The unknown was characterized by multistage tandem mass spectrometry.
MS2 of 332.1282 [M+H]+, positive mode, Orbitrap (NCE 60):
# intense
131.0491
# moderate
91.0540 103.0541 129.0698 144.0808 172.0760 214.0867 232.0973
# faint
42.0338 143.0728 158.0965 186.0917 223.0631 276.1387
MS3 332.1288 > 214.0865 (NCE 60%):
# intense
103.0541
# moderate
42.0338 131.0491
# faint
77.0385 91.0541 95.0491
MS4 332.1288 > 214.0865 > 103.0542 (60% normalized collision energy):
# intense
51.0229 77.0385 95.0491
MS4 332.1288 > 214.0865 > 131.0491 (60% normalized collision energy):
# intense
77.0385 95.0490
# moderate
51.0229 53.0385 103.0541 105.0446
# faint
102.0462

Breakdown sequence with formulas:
C21H18NO3+ -(C8H6O)-> C13H12NO2+ -(C5H5NO2)-> C8H7+
C21H18NO3+ -(C8H6O)-> C13H12NO2+ -(C4H5NO)-> C9H7O+
{"formula": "C21H17NO3", "smiles": "O=C1CC(c2ccccc2)Cc2[nH]c(=O)c(-c3ccccc3)c(O)c21"}
